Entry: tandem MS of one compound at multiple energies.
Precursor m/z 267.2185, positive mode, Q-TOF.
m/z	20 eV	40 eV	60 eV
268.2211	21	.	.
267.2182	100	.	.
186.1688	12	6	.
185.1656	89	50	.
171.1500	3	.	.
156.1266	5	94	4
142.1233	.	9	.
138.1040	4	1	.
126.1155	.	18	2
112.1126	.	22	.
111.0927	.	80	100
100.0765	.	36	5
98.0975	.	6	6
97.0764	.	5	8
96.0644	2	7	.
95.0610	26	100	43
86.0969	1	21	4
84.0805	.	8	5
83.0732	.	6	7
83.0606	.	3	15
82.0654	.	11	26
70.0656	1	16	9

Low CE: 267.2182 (C14H27N4O+) most intense. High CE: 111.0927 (C6H11N2+) most intense.
{"adduct": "[M+H]+", "formula": "C14H26N4O", "smiles": "CCC1CN(Cc2nccn2C)CCN1CC(C)O"}
